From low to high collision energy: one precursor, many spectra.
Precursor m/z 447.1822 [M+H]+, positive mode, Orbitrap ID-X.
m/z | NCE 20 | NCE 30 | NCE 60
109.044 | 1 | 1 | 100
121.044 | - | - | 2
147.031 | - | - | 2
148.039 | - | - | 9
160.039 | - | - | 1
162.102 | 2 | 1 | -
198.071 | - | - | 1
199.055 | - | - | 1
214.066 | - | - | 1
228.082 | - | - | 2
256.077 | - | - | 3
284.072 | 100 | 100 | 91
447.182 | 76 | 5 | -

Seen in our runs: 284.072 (C16H11FNO3+) tops the low-energy scan, 109.044 (C7H6F+) tops the high-energy scan.
fragments	284.072 C16H11FNO3+; 109.044 C7H6F+
formula	C25H23FN4O3
smiles	O=C(c1ccc2c(c1)N(Cc1ccc(F)cc1)C(=O)CO2)N1CCN(c2ccccn2)CC1
name	4-[(4-FLUOROPHENYL)METHYL]-6-[4-(PYRIDIN-2-YL)PIPERAZINE-1-CARBONYL]-3,4-DIHYDRO-2H-1,4-BENZOXAZIN-3-ONE
